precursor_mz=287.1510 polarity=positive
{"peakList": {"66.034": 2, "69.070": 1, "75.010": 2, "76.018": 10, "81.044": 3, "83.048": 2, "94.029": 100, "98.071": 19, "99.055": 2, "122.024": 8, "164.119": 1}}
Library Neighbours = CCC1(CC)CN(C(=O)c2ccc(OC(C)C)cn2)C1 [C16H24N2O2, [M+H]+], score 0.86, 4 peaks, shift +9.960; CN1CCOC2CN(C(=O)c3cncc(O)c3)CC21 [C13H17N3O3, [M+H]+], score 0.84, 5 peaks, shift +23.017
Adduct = [M+H]+
Candidate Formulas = C15H18N4O2 (+2.6 ppm), C9H20F2N4O4 (-5.4 ppm), C14H22O6 (+7.3 ppm), C12H22N4O2S (-9.2 ppm); 22 CHNOPSFCl formulas within 10 ppm
Formula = C15H18N4O2
Fragments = 98.071 C4H8N3+, 94.029 C5H4NO+, 76.018 C5H2N+
Smiles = Cn1nc(C2CCCC2)cc1NC(=O)c1cncc(O)c1
Instrument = Bruker timsTOF Pro 2
Collision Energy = 60 eV
Ccs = 177.6
